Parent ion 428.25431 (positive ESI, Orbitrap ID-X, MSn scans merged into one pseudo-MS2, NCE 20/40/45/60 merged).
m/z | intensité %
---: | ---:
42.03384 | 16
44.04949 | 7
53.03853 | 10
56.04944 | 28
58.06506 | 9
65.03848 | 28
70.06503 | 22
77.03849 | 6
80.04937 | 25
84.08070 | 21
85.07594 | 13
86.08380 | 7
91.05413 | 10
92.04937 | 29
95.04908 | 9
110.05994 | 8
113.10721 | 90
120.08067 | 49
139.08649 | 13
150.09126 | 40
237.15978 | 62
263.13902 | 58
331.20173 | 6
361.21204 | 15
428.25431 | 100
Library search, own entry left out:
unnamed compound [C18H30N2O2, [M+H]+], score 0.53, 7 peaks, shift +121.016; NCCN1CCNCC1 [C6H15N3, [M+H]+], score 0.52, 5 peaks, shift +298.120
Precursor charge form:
[M+H]+
Candidate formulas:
C24H33N3O4 (-0.2 ppm), C22H35F2N3OS (+0.3 ppm), C15H35FN7O4P (-0.4 ppm), C27H32F3N (-3.9 ppm), C24H36ClF2NO (+3.9 ppm); 35 CHNOPSFCl formulas within 5 ppm
Formula:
C24H33N3O4
Anyone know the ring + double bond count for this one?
10
Which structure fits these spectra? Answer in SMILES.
COc1ccccc1OCCN1CCN(C(=O)CC2(n3cccc3)CCOCC2)CC1
Chemical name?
EiM08-39186
